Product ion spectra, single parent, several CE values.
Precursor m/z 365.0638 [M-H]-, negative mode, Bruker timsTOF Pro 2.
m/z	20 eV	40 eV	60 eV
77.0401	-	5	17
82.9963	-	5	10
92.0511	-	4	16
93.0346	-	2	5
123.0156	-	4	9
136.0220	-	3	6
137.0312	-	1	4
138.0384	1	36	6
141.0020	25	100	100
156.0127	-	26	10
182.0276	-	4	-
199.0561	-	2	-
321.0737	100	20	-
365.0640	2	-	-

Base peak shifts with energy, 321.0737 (C15H17N2O2S2-) first, then 141.0020 (C6H5O2S-) at the top of the ramp.
fragments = 321.0737 C15H17N2O2S2-; 156.0127 C6H6NO2S-; 141.0020 C6H5O2S-; 138.0384 C7H8NS-; 77.0401 C6H5-
formula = C16H18N2O4S2
smiles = O=C(O)c1sccc1CN1CCN(S(=O)(=O)c2ccccc2)CC1
